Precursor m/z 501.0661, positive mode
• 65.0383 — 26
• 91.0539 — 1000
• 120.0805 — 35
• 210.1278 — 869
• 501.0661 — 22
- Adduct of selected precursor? [M+H]+
- Neutral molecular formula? C23H21IN2O3
- Which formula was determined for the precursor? C23H22IN2O3+
- Can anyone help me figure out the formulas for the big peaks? 210.1278 C15H16N+; 120.0805 C8H10N+; 91.0539 C7H7+
- What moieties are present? carboxylic acid; amide; secondary amine; benzene ring
- Compound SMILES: c1ccccc1CC(NCc1ccccc1)C(=O)Nc1ccc(I)cc1C(=O)O
- Which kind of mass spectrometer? Orbitrap ID-X
- CE: merged NCE 20/30/60
